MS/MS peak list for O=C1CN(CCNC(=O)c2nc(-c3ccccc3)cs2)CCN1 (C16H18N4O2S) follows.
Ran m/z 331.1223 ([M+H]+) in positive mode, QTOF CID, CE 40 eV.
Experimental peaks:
99.093 (rel. 3) [C5H11N2+]
113.072 (rel. 4) [C5H9N2O+]
124.088 (rel. 5) [C6H10N3+]
127.088 (rel. 2) [C6H11N2O+]
160.023 (rel. 16) [C9H6NS+]
162.038 (rel. 12) [C9H8NS+]
187.033 (rel. 60) [C10H7N2S+]
188.017 (rel. 69) [C10H6NOS+]
206.027 (rel. 4)
228.059 (rel. 3) [C12H10N3S+]
231.059 (rel. 100) [C12H11N2OS+]
285.117 (rel. 2) [C15H17N4S+]
